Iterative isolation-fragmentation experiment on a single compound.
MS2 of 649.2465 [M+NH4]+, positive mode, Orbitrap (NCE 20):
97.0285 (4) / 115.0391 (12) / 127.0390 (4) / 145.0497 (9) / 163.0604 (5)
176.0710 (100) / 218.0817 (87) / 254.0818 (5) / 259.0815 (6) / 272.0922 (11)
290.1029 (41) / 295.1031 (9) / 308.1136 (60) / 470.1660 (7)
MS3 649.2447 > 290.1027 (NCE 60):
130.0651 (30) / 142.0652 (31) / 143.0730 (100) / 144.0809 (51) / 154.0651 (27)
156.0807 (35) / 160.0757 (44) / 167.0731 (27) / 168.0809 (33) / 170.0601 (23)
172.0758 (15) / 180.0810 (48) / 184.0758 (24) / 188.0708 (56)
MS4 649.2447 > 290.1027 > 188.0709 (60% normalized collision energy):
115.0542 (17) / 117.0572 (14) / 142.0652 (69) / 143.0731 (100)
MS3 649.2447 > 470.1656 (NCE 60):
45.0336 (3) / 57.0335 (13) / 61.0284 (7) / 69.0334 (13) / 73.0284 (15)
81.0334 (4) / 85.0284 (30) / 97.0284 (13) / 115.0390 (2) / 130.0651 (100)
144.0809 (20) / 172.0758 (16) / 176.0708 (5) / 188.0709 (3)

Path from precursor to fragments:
C27H41N2O16+ -(C12H25NO11)-> C15H16NO5+ -(C4H6O3)-> C11H10NO2+
C27H41N2O16+ -(C6H13NO5)-> C21H28NO11+
Q: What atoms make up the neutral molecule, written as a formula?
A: C27H37NO16
Q: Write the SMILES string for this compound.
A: C1(O)C(O)C(CO)OC(OC2COC(n3cc(CC(=O)O)c4ccccc43)C(OC3OC(CO)C(O)C(O)C3O)C2O)C1O
